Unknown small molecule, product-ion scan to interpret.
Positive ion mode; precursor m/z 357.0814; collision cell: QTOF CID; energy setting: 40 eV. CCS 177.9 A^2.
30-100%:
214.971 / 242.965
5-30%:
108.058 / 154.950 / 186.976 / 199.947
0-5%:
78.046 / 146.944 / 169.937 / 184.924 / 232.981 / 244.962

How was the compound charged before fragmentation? [M+H]+. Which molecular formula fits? C15H21BrN2O3. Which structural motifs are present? amide; methoxy; primary amine; benzene ring; piperidine; aryl bromide. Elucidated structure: COc1cc(C(=O)N2CCC(N)CC2C)cc(OC)c1Br.
